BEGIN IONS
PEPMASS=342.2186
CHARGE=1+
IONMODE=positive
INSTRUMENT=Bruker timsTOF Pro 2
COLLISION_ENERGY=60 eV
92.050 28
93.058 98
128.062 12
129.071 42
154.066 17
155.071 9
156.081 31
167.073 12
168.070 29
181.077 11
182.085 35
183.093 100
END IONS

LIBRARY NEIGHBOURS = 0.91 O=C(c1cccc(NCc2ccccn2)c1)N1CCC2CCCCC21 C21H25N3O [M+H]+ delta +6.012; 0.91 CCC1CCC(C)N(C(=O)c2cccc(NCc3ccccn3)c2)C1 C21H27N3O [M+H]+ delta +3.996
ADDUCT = [M+H]+
FORMULA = C20H27N3O2
GROUPS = amide, alcohol, aniline nitrogen, benzene ring, pyridine
SMILES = CCC(NC(=O)c1cccc(NCc2ccccn2)c1)C(O)C(C)C
